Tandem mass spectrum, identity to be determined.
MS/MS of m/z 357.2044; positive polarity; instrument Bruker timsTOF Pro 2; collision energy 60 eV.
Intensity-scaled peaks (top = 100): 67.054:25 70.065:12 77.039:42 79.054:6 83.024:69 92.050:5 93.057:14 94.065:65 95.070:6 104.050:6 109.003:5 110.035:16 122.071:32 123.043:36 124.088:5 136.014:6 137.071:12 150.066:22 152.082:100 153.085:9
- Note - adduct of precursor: [M+H]+
- Elemental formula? C18H24N6O2
- In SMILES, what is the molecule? CCCc1nc(-c2noc(C3CCc4nnn(CC(C)C)c4C3)n2)co1
